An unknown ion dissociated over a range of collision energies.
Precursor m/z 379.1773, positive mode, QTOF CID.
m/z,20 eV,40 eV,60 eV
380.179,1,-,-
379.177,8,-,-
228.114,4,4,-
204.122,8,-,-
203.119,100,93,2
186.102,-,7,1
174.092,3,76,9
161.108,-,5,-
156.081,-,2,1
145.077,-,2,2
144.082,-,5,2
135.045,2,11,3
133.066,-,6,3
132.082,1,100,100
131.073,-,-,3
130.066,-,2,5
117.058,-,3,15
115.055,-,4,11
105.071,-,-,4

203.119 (C12H15N2O+) rules the low-energy spectrum, and 132.082 (C9H10N+) rules the high-energy one.
1. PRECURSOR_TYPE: [M+H]+
2. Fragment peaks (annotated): 203.119 C12H15N2O+; 174.092 C11H12NO+; 132.082 C9H10N+; 117.058 C8H7N+; 115.055 C9H7+
3. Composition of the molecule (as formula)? C21H22N4O3
4. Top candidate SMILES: COc1ccc(-c2nc(CN3CCc4c(cccc4NC(C)=O)C3)no2)cc1
